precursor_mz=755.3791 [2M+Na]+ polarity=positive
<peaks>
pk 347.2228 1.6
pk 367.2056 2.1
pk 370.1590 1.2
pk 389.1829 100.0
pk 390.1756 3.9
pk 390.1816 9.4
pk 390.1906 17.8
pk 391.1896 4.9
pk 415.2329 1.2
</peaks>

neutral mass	366.1943
formula	C22H26N2O3
fragments	389.1829 C22H26N2NaO3+
instrument	Bruker timsTOF Pro 2
collision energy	stepped 20/40/60 eV
ccs	275.3
